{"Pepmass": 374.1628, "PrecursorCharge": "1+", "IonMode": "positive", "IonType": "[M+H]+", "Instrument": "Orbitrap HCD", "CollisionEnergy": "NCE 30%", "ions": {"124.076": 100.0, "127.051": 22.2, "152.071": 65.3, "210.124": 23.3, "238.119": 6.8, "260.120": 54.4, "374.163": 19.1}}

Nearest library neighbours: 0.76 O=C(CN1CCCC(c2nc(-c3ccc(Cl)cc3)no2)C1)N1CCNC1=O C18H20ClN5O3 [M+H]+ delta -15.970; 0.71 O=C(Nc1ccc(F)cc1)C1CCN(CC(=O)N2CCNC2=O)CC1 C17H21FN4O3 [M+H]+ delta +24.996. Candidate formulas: C17H27NO6S (-1.0 ppm), C18H20FN5O3 (+1.4 ppm), C10H27N7O4S2 (-2.9 ppm), C14H28FNO7S (-4.1 ppm); 36 CHNOPSFCl formulas within 5 ppm. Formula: C18H20FN5O3. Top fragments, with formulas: 260.120 C14H15FN3O+; 152.071 C8H10NO2+; 127.051 C5H7N2O2+; 124.076 C7H10NO+. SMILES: O=C(CN1CCCC(c2nc(-c3ccc(F)cc3)no2)C1)N1CCNC1=O.
